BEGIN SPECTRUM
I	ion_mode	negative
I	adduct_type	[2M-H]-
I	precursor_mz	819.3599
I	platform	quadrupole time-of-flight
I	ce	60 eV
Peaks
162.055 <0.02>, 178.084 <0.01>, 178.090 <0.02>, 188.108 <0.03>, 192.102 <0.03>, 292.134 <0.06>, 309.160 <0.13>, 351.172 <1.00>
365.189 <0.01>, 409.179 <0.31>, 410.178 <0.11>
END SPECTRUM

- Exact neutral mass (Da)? 410.1842
- What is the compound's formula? C23H26N2O5
- Elemental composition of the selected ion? C46H51N4O10-
- Label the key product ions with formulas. 351.172 C21H23N2O3-, 309.160 C19H21N2O2-, 292.134 C19H18NO2-
- SMILES: CC(=O)N1CCc2ccccc2C1CC(=O)NCCc1ccc(OCC(=O)O)cc1
